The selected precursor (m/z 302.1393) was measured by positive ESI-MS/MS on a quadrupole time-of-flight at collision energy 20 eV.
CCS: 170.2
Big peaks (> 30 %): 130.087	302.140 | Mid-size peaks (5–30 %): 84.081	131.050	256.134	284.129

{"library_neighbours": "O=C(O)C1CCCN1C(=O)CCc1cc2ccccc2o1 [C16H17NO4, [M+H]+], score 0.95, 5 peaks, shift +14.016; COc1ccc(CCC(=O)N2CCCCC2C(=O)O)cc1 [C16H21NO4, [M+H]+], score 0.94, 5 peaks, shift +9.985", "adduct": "[M+H]+", "neutral_mass": "301.1314", "formula": "C17H19NO4", "fragments": "256.134 C16H18NO2+; 130.087 C6H12NO2+; 84.081 C5H10N+", "groups": "carboxylic acid; amide; benzene ring; piperidine; furan", "smiles": "O=C(O)C1CCCCN1C(=O)CCc1cc2ccccc2o1"}
